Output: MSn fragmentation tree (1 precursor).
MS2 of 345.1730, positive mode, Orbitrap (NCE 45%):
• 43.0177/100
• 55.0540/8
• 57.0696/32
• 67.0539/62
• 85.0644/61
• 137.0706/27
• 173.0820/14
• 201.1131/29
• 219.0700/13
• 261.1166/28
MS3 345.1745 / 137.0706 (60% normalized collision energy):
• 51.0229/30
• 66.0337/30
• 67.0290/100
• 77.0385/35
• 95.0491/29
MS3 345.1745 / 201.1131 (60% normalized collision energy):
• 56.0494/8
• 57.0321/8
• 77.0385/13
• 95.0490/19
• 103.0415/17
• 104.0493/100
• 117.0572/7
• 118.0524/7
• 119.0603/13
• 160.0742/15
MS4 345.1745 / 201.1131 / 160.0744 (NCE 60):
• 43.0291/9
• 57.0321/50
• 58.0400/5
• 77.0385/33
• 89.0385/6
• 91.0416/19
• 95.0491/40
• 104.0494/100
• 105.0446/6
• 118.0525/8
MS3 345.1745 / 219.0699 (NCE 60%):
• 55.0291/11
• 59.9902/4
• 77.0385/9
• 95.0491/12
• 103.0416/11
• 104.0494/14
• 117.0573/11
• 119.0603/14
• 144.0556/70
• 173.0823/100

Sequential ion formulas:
C18H25N4OS+, minus C11H16N2S gives C7H9N2O+
C18H25N4OS+, minus C7H12OS gives C11H13N4+, minus C3H5 gives C8H8N4+
C18H25N4OS+, minus C8H14O gives C10H11N4S+
- Adduct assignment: [M+H]+
- Neutral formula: C18H24N4OS
- Identify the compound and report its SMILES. CC1CN(c2nnc(-c3ccccc3)n2CC2CCCO2)CCS1
